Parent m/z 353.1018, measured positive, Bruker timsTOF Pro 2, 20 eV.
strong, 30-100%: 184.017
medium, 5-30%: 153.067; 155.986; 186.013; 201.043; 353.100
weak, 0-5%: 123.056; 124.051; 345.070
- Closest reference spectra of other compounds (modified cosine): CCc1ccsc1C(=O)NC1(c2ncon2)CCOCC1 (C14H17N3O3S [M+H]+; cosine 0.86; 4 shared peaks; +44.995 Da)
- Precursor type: [M+H]+
- Formulas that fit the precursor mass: C15H17ClN4O4 (+2.0 ppm), C13H19ClF2N4OS (+2.6 ppm), C12H21Cl2F3N2O2 (+3.7 ppm), C13H18F6O2S (+3.8 ppm); 113 CHNOPSFCl formulas within 10 ppm
- Candidate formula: C15H17ClN4O4
- Label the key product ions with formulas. 201.043 C8H10ClN2O2+, 184.017 C8H7ClNO2+, 155.986 C6H3ClNO2+
- Proposed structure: CCOc1ncc(C(=O)NC2(c3ncon3)CCOCC2)cc1Cl
